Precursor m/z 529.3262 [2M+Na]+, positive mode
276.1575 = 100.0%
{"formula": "C14H23NO3", "fragments": "276.1575 C14H23NNaO3+", "instrument": "Bruker timsTOF Pro 2", "collision_energy": "40 eV", "ccs": "232.8"}
